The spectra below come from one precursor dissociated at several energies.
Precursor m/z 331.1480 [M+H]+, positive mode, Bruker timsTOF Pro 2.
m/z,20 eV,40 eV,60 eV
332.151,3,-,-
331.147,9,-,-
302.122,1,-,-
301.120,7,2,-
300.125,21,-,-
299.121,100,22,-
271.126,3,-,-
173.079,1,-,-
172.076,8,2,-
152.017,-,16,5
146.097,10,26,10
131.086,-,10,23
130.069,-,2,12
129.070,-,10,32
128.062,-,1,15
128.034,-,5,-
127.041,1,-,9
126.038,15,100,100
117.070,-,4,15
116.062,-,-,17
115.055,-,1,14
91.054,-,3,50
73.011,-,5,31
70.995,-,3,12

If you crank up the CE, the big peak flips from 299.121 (C17H19N2OS+) to 126.038 (C6H8NS+).
{"fragments": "299.121 C17H19N2OS+, 152.017 C7H6NOS+, 146.097 C10H12N+, 131.086 C10H11+, 130.069 C6H12NS+, 129.070 C10H9+, 128.062 C10H8+, 126.038 C6H8NS+", "formula": "C18H22N2O2S", "smiles": "COC(C)c1nc(C)c(C(=O)N2CCc3ccccc3CC2)s1"}
